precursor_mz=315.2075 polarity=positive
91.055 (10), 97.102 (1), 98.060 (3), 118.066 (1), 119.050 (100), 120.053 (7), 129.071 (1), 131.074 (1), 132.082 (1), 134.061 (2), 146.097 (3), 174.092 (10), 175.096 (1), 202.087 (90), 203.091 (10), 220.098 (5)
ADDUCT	[M+H]+
CANDIDATE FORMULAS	C19H26N2O2 (+2.5 ppm), C17H31O3P (-2.7 ppm), C18H31ClO2 (-3.3 ppm); 18 CHNOPSFCl formulas within 10 ppm
FORMULA	C19H26N2O2
FRAGMENTS	202.087 C12H12NO2+, 174.092 C11H12NO+, 146.097 C10H12N+, 119.050 C8H7O+, 91.055 C7H7+
GROUPS	amide; lactam; benzene ring
SMILES	CC(C)C1(CNC(=O)c2cccc(CN3CCCC3=O)c2)CC1
NAME	3-[(2-oxopyrrolidin-1-yl)methyl]-N-{[1-(propan-2-yl)cyclopropyl]methyl}benzamide
INSTRUMENT	Bruker timsTOF Pro 2
COLLISION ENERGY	40 eV
CCS	179.6
